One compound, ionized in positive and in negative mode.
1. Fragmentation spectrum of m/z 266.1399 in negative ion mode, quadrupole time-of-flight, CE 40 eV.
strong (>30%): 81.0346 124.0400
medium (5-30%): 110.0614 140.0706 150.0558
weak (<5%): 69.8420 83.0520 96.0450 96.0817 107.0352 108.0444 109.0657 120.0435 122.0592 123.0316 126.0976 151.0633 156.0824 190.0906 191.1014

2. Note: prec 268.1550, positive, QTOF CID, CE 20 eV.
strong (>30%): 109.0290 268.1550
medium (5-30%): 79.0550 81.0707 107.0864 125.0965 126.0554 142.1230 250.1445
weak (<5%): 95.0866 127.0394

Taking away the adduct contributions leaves 267.1472 from 266.1399 as [M-H]-; 267.1477 from 268.1550 as [M+H]+.
What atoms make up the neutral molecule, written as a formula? C14H21NO4
Fragment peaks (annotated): from the [M+H]+ precursor, 250.1445 C14H20NO3+, 126.0554 C6H8NO2+, 109.0290 C6H5O2+, 107.0864 C8H11+, 81.0707 C6H9+
Molecular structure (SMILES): Cc1occc1C(=O)NC(CCO)C1CCOCC1
